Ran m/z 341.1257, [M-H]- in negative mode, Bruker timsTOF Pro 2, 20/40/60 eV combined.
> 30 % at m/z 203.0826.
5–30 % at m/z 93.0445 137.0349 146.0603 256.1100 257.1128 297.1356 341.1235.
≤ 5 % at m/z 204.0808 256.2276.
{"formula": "C17H18N4O4", "smiles": "Cc1ccc(NC(=O)Cn2c(=O)c(C#N)cn(CCO)c2=O)c(C)c1"}
